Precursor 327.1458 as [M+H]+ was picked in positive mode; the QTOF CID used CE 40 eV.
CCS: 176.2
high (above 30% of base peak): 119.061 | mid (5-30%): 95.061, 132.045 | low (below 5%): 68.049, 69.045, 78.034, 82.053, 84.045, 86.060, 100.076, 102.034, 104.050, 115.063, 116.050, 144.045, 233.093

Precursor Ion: C17H19N4O3+
Formula: C17H18N4O3
Rdbe: 11
Smiles: COC1CC(c2ncc[nH]2)N(C(=O)COc2ccc(C#N)cc2)C1
